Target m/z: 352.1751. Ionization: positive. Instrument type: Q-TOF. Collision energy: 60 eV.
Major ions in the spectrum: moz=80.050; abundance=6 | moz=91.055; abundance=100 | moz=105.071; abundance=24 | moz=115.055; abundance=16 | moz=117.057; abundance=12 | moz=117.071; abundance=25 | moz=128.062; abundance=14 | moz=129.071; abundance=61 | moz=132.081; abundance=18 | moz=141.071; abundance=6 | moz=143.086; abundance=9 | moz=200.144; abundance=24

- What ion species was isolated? [M+H]+
- neutral_monoisotopic_mass: 351.1671
- Product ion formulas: 129.071 C10H9+, 117.071 C9H9+, 91.055 C7H7+
- Name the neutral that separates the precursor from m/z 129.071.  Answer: C7H12F3N5
- Can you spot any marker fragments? 91.055 = benzyl/tropylium
- What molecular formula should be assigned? C17H20F3N5
- What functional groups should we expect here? tertiary amine, benzene ring, pyrrolidine, trifluoromethyl
- Putative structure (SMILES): c1(CN2CC(c3ccccc3)C3CCCC32)nnnn1CC(F)(F)F
